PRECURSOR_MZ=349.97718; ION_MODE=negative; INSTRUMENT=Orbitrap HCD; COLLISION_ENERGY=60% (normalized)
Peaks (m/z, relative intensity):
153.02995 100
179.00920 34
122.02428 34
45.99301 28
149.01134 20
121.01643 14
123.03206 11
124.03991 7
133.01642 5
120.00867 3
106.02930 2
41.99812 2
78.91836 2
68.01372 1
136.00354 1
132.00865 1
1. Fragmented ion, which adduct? [M-H]-
2. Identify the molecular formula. C13H10BrN3O4
3. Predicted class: Nitrophenols
4. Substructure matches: phenol, nitro, urea, benzene ring, aryl bromide
5. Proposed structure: O=C(Nc1ccc([N+](=O)[O-])cc1O)Nc1ccccc1Br
